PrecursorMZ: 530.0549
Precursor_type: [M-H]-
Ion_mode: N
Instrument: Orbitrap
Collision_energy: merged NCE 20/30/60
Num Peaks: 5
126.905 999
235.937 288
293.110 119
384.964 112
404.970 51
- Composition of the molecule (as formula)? C21H21F3IN3O2
- Class-specific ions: 126.905 = iodide
- So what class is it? Benzene and substituted derivatives / Benzoic acids and derivatives
- Which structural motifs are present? amide, alcohol, secondary amine, aniline nitrogen, benzene ring, piperidine, aryl fluoride
- Write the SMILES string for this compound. O=C(c1ccc(F)c(F)c1Nc1ccc(I)cc1F)N1CC(O)(C2CCCCN2)C1
- Best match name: Cobimetinib
